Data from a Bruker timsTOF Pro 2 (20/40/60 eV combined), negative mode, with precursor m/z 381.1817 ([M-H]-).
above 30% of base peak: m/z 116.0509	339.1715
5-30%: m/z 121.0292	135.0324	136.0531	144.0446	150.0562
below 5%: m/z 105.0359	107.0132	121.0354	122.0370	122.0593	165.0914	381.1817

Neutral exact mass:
382.1893
Mass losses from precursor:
C2H2O (ketene) to 339.1715
Which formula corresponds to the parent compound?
C22H26N2O4
What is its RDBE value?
11
Functional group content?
amide, methoxy, benzene ring
Structure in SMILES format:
COc1cc(CNC(=O)C2Cc3ccccc3N2C(C)=O)ccc1OC(C)C
